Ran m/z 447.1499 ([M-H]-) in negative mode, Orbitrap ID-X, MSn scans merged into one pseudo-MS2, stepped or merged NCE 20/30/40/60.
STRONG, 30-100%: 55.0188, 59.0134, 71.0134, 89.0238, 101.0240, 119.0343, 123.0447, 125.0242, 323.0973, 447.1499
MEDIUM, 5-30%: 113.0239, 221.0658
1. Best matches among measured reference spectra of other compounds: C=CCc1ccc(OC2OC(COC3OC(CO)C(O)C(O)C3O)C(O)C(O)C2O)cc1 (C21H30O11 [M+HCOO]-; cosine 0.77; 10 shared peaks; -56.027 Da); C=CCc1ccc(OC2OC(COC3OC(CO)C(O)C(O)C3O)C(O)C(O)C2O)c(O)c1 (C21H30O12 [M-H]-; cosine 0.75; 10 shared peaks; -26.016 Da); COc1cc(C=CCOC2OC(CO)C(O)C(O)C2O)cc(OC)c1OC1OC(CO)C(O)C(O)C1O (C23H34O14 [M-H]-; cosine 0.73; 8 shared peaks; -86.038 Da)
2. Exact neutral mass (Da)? 448.1581
3. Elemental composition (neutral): C19H28O12
4. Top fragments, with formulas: 323.0973 C12H19O10-, 123.0447 C7H7O2-, 89.0238 C3H5O3-, 59.0134 C2H3O2-, 55.0188 C3H3O-
5. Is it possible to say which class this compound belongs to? Organooxygen compounds
6. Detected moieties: phenol, alcohol, glycoside, benzene ring
7. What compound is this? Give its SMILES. Cc1cc(O)cc(OC2OC(COC3OC(CO)C(O)C(O)C3O)C(O)C(O)C2O)c1
8. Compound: Orcinol gentiobioside
